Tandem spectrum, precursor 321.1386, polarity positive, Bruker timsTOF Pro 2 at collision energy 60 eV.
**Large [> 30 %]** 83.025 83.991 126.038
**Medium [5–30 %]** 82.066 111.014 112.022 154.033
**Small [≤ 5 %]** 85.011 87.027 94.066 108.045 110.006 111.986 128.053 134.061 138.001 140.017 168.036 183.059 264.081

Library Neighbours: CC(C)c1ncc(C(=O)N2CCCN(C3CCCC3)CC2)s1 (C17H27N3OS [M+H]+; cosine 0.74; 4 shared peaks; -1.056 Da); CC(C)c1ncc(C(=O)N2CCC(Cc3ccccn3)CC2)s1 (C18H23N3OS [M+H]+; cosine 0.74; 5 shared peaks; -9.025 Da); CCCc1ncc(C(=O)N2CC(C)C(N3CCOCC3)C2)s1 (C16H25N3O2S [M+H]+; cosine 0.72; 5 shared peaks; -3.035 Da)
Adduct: [M+H]+
Formula: C15H20N4O2S
Rdbe: 8
Smiles: N1(C(=O)c2cnc(C(C)C)s2)CCC(c2nc(C)no2)CC1
